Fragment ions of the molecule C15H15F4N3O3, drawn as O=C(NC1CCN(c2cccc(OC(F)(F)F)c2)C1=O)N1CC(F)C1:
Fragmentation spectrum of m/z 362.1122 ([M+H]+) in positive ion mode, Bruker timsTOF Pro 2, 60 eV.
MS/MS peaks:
strong (>30%): 130.0659 [C6H9FNO+] 161.0223 188.0327 189.0307 190.0481 216.0644
medium (5-30%): 76.0570 [C3H7FN+] 95.0301 102.0358 [C4H5FNO+] 103.0553 116.0503 [C5H7FNO+] 131.0732 [C9H9N+] 132.0451 158.0608 [C7H9FNO2+] 201.0405 214.0482
Collision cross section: 182.8
